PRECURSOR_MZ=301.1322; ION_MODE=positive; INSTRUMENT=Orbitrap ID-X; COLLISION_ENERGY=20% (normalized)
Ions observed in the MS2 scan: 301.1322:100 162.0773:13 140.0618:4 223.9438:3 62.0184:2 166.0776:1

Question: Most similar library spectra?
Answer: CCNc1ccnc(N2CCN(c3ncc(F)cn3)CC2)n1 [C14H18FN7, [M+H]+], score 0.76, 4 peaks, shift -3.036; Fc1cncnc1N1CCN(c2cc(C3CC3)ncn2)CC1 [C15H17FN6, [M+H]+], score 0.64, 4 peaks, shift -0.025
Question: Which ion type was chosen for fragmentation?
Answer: [M+H]+
Question: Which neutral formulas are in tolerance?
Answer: C15H16F4N2 (-0.1 ppm), C13H13FN8 (+0.7 ppm), C9H18F2N4O5 (+1.3 ppm); 17 CHNOPSFCl formulas within 5 ppm
Question: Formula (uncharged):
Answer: C13H13FN8
Question: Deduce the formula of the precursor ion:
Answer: C13H14FN8+
Question: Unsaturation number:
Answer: 11
Question: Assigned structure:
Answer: Fc1cnc(N2CCN(c3ncnc4nc[nH]c34)CC2)nc1
